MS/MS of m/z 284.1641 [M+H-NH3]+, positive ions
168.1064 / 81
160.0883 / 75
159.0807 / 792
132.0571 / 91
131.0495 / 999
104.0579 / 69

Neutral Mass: 300.1838
Formula: C18H24N2O2
Fragments: 160.0883 C11H12O+, 159.0807 C11H11O+, 132.0571 C9H8O+, 131.0495 C9H7O+
Smiles: NC(=O)C1CCCC(NC(=O)c2ccc(C3CCC3)cc2)C1
Instrument: Bruker timsTOF Pro 2
Collision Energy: 40 eV
Ccs: 168.3
